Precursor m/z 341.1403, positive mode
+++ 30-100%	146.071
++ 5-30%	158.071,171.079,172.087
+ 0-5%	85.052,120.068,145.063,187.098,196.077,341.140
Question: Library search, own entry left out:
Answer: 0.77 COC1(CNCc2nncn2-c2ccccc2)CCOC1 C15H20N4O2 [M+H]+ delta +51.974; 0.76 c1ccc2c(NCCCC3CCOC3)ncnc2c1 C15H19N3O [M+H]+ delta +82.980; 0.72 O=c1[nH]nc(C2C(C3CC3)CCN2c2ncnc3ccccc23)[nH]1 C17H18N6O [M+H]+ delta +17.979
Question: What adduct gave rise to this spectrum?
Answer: [M+H]+
Question: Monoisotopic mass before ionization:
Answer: 340.1336
Question: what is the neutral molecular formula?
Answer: C18H17FN4O2
Question: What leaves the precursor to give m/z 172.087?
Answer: C8H8FNO2
Question: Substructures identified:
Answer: amide, benzene ring, pyridine, pyrazole, aryl fluoride
Question: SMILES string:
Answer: O=C(COc1ccc(F)cc1)NCCn1cc(-c2ccncc2)cn1
Question: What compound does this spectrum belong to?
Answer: 2-(4-fluorophenoxy)-N-{2-[4-(pyridin-4-yl)-1H-pyrazol-1-yl]ethyl}acetamide
Question: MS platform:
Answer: Orbitrap ID-X
Question: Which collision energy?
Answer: NCE 45%
